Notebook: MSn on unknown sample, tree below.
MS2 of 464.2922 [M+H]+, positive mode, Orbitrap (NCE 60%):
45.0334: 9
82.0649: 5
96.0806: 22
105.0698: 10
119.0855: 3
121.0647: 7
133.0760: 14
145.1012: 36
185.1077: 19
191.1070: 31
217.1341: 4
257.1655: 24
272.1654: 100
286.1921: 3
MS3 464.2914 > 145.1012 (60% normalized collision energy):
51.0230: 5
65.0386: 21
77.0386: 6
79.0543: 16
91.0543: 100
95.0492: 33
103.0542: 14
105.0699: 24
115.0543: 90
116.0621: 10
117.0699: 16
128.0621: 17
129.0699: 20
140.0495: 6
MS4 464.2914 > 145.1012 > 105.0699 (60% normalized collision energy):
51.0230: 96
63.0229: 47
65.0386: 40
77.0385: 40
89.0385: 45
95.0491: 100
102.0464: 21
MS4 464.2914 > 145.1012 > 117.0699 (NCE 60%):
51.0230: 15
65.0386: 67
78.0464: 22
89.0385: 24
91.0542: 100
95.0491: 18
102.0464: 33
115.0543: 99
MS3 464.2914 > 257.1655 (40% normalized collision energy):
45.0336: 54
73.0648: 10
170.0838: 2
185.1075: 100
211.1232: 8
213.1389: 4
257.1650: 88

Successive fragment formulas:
C28H38N3O3+ -(C17H25N3O3)-> C11H13+ -(C3H4)-> C8H9+
C28H38N3O3+ -(C17H25N3O3)-> C11H13+ -(C2H4)-> C9H9+
C28H38N3O3+ -(C12H17NO2)-> C16H21N2O+
Question: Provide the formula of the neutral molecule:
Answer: C28H37N3O3
Question: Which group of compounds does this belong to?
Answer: Benzimidazoles
Question: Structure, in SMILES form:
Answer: CCOCCn1c(C2CCN(CCc3ccc(C(C)(C)C(=O)O)cc3)CC2)nc2ccccc21
Question: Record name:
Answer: Bilastine
